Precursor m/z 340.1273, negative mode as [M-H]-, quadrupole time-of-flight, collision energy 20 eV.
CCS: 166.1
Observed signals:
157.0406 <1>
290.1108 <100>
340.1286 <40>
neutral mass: 341.1351
precursor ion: C16H17F3N3O2-
fragments: 290.1108 C15H14F2N3O-
formula: C16H18F3N3O2
rdbe: 8
groups: amide, alcohol, benzene ring, piperidine, pyrazole, trifluoromethyl
smiles: O=C(Cc1ccc2[nH]ncc2c1)N1CCC(CO)(C(F)(F)F)CC1
name: 1-[4-(hydroxymethyl)-4-(trifluoromethyl)piperidin-1-yl]-2-(1H-indazol-5-yl)ethan-1-one
